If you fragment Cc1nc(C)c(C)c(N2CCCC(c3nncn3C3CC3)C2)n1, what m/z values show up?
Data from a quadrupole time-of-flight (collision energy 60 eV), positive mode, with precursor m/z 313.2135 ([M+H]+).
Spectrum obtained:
mz,intensity
80.050,43
92.050,17
94.066,20
96.056,15
120.056,28
121.077,40
134.072,71
135.080,20
136.088,62
148.088,30
150.103,43
160.087,53
162.102,27
164.119,17
176.119,100
